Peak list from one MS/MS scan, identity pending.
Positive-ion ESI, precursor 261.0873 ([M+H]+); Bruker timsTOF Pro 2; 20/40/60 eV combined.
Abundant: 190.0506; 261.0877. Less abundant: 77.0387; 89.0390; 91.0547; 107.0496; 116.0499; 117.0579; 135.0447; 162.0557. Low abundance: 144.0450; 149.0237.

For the [M+H]+ case the neutral comes to 261.0873 - 1.0073 = 260.0800 Da.
For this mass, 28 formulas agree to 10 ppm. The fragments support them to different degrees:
C13H12N2O4 +1.2 ppm, 100%
C11H14F2N2OS +2.0 ppm, 83%
C8H13ClN6O2 +4.5 ppm, 94%
C7H13N6O3P +5.2 ppm, 98%
Given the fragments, C13H12N2O4 is the most plausible formula (+1.2 ppm; RDBE 9).
Key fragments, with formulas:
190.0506 C10H8NO3+, loss of C3H5NO
162.0557 C9H8NO2+, loss of C4H5NO2
117.0579 C8H7N+, loss of C5H6NO4
116.0499 C8H6N+, loss of C5H7NO4
107.0496 C7H7O+, loss of C6H6N2O3
89.0390 C7H5+, loss of C6H8N2O4
77.0387 C6H5+, loss of C7H8N2O4; phenyl
Substructures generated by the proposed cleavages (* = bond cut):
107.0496 *C(=O)c1ccc(*)cc1
77.0387 *c1ccc(*)cc1
All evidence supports C13H12N2O4 with the connectivity CC(OC(=O)c1ccc(-c2cnco2)cc1)C(N)=O.
